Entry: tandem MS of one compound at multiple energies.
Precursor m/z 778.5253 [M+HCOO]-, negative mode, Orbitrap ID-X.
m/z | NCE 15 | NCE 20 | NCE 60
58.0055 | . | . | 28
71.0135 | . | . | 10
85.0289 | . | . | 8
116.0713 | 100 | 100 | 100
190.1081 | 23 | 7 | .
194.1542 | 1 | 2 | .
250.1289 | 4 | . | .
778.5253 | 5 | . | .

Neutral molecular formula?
C41H71N3O8
Class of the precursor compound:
Organic oxygen compounds > Organooxygen compounds
Assigned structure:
CCC1OC(=O)CC(O)C(C)C(OC2OC(C)C(O)C(N(C)C)C2O)C(CCN2CCCCC2)CC(C)C(=O)C=CC(C)=CC1CN1CCCCC1
Which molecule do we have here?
Tildipirosin
